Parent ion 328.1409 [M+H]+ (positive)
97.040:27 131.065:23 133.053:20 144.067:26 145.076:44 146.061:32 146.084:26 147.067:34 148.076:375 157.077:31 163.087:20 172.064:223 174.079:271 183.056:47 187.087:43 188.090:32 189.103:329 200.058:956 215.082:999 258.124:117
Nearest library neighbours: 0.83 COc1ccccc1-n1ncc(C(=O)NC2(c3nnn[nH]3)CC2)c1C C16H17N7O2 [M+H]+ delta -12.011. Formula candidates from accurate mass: C16H17N5O3 (+1.5 ppm), C16H25NO2S2 (+2.9 ppm), C14H27Cl2NO3 (-9.7 ppm); 41 CHNOPSFCl formulas within 10 ppm. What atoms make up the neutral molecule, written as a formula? C16H17N5O3. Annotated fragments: 258.124 C14H16N3O2+, 215.082 C12H11N2O2+, 200.058 C9H6N5O+, 189.103 C11H13N2O+, 174.079 C8H8N5+. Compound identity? 1-(2-methoxyphenyl)-5-methyl-N-[1-(1,2,4-oxadiazol-3-yl)ethyl]-1H-pyrazole-4-carboxamide. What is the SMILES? COc1ccccc1-n1ncc(C(=O)NC(C)c2ncon2)c1C. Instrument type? Bruker timsTOF Pro 2. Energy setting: 40 eV. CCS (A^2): 181.4.
